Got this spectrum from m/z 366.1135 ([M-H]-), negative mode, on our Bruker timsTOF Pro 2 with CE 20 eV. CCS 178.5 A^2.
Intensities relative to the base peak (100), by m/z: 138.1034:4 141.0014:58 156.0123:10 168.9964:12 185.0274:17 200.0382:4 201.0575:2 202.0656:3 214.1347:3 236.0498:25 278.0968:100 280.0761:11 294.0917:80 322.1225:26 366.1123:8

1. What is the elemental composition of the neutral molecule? C16H21N3O5S
2. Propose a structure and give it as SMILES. c1cc(OCC)c(C(=O)O)cc1S(=O)(=O)Nc1cc(C)n(C(C)C)n1
